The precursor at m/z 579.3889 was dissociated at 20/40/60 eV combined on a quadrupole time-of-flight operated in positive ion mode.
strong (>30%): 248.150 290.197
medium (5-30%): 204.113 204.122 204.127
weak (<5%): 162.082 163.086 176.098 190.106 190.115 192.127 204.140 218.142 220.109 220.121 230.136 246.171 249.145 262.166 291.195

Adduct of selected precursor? [2M+H]+
What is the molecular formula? C15H23N5O
PRECURSOR_FORMULA: C30H47N10O2+
Exercise: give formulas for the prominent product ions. 290.197 C15H24N5O+, 248.150 C12H18N5O+, 204.113 C11H14N3O+
Any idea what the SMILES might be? CC1CN(c2nnc(-c3ccc[nH]3)n2C(C)C)CCCO1
